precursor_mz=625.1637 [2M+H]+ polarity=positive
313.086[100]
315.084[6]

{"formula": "C13H16N2O5S", "instrument": "Bruker timsTOF Pro 2", "collision_energy": "20 eV", "ccs": "223.3"}
